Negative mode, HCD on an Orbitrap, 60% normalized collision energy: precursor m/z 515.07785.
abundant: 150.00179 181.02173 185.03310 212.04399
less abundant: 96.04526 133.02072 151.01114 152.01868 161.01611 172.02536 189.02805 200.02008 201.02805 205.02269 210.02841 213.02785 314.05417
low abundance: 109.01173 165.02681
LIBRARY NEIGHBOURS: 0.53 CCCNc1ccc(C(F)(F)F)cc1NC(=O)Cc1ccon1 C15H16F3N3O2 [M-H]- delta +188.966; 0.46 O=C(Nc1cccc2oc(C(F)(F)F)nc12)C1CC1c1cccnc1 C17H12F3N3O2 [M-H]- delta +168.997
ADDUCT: [M+Cl]-
CANDIDATE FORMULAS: C21H19F3N4O4S (+1.1 ppm), C17H28Cl2F6O2S (-1.4 ppm), C32H14F2N2O (+2.1 ppm), C13H23F2N4O11P (+3.2 ppm), C14H24Cl2F2N6O6 (-3.7 ppm); 227 CHNOPSFCl formulas within 5 ppm
FORMULA: C21H19F3N4O4S
SMILES: Cc1cc(CSc2ccccc2C(=O)NCCNc2ccc(C(F)(F)F)cc2[N+](=O)[O-])on1
